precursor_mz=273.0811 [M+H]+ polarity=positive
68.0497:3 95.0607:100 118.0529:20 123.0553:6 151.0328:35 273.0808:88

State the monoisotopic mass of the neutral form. 272.0732
What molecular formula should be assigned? C13H12N4OS
Label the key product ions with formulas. 151.0328 C7H7N2S+, 123.0553 C6H7N2O+, 95.0607 C5H7N2+
Connectivity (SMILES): Cn1cc(CC(=O)Nc2ccc3sncc3c2)cn1
Instrument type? Bruker timsTOF Pro 2
CE: stepped 20/40/60 eV
Collision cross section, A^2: 172.9
